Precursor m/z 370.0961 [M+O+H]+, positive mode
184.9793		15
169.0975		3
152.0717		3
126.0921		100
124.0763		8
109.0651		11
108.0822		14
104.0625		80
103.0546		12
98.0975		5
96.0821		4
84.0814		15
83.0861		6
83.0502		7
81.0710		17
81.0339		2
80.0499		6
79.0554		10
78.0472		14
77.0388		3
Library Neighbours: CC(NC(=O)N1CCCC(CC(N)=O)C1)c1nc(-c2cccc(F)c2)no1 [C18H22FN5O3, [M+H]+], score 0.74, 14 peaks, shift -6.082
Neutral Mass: 353.0949
Candidate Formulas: C16H19NO6S (+1.7 ppm), C18H21Cl2NO2 (-2.9 ppm), C11H21Cl2N7S (-4.8 ppm); 99 CHNOPSFCl formulas within 10 ppm
Formula: C18H21Cl2NO2
Groups: amide; alcohol; benzene ring; pyrrolidine; aryl chloride
Name: (3R)-1-[(1RS,3SR)-3-[2-chloro-2-(4-chlorophenyl)ethenyl]-2,2-dimethylcyclopropanecarbonyl]pyrrolidin-3-ol
Smiles: CC1(C)C(C=C(Cl)c2ccc(Cl)cc2)C1C(=O)N1CCC(O)C1
Instrument: Bruker timsTOF Pro 2
Collision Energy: 60 eV
Ccs: 184.7
